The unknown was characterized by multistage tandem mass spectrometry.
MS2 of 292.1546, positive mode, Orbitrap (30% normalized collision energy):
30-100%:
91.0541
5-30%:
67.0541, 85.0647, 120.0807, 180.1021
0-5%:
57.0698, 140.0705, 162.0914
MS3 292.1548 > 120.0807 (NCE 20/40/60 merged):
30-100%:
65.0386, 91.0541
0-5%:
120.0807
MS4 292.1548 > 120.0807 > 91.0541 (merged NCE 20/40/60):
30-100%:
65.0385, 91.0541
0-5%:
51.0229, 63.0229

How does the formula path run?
C16H22NO4+ -(C8H12O4)-> C8H10N+ -(CH3N)-> C7H7+
Question: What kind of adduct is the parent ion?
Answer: [M+H]+
Question: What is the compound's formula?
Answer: C16H21NO4
Question: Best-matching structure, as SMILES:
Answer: O=C(O)CCN(Cc1ccccc1)C(=O)C1CCOCC1
